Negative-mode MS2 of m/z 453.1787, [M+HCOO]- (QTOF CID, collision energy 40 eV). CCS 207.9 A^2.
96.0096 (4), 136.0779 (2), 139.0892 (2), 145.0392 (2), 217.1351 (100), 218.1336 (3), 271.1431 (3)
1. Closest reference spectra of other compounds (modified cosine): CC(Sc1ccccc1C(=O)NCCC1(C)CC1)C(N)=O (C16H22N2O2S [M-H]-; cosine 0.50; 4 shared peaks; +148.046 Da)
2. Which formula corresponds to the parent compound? C22H24N4O4
3. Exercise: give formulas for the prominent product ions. 217.1351 C13H17N2O-
4. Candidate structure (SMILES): O=C(NCC1CCCN(C(=O)CCc2nc(-c3ccoc3)no2)C1)c1ccccc1
